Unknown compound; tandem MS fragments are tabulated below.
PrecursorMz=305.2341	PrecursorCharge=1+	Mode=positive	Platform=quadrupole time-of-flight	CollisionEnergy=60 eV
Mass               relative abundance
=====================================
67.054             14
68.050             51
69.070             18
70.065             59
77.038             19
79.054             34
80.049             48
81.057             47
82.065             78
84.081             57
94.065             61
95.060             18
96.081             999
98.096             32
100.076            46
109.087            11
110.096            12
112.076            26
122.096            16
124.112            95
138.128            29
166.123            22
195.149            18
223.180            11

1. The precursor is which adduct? [M+H]+
2. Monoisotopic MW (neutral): 304.2263
3. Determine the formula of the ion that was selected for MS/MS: C17H29N4O+
4. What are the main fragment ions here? 124.112 C8H14N+, 96.081 C6H10N+, 94.065 C6H8N+, 84.081 C5H10N+, 82.065 C5H8N+, 80.049 C5H6N+, 70.065 C4H8N+, 68.050 C4H6N+
5. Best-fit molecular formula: C17H28N4O
6. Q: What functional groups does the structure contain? lactam, tertiary amine, piperidine, imidazole
7. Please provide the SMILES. Cc1nccn1CCCN1CCCC(N2CCCCC2=O)C1
